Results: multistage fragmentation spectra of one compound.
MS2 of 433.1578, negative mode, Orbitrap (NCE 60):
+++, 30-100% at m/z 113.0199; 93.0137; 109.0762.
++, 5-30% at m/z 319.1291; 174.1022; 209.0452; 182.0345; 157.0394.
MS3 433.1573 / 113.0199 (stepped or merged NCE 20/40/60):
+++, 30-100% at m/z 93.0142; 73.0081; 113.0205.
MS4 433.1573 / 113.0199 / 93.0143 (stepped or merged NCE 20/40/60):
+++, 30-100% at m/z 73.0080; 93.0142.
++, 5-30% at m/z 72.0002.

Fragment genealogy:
C23H19F2N6O-, minus C17H16N6O gives C6H3F2-, minus FH gives C6H2F-
Adduct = [M-H]-
Formula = C23H20F2N6O
Smiles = C(=O)(Nc1ccc(Nc2ccc(-n3nc(C)c(C)c3C)nn2)cc1)c1c(F)cccc1F
